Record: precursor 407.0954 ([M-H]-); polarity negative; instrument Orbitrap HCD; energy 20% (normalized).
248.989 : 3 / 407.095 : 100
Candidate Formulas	C9H14F6N10S (-0.3 ppm), C18H21ClN4O3S (+0.9 ppm), C23H18ClFN2O2 (-3.4 ppm), C11H23F2N4O6PS (-4.2 ppm); 112 CHNOPSFCl formulas within 5 ppm
Formula	C18H21ClN4O3S
Smiles	CCOC(=O)N1CCN(C(=O)Cc2csc(Nc3cccc(Cl)c3)n2)CC1
